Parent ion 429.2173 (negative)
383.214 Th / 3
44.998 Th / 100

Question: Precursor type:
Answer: [M+HCOO]-
Question: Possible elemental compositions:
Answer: C18H32N4O3S (-1.1 ppm), C13H33ClN8OS (+1.1 ppm), C20H33ClN2O3 (+2.9 ppm), C11H29FN10O2S (+2.9 ppm), C18H35ClF2N2S (+3.5 ppm); 26 CHNOPSFCl formulas within 5 ppm
Question: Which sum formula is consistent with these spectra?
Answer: C18H32N4O3S
Question: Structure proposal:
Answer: CS(=O)(=O)N1CCCC1CNC(=O)NCC1(N)C2CC3CC(C2)CC1C3
Question: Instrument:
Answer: Orbitrap ID-X
Question: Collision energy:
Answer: NCE 30
